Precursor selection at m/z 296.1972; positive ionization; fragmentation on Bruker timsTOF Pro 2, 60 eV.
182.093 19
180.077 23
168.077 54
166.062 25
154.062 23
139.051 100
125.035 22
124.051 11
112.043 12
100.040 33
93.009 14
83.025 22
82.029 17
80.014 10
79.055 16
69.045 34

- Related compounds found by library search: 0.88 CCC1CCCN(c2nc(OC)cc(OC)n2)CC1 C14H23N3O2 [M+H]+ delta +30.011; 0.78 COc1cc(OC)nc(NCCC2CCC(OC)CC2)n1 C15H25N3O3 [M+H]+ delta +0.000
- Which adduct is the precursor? [M+H]+
- Which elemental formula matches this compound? C15H25N3O3
- Give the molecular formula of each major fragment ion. 168.077 C7H10N3O2+; 166.062 C7H8N3O2+; 139.051 C6H7N2O2+
- SMILES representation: C1CCC(CCOC)CN(c2nc(OC)cc(OC)n2)C1
